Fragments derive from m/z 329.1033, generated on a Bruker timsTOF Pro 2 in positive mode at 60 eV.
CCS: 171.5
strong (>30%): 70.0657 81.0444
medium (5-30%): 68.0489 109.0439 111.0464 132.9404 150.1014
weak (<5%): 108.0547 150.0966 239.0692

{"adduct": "[M+Na]+", "formula": "C14H18N4O2S", "precursor_ion": "C14H18N4NaO2S+", "diagnostic_ions": "70.0657 = pyrrolinium (proline/pyrrolidine immonium)", "smiles": "CCOC(=O)c1csc(C2CCCN2Cc2cc[nH]n2)n1"}
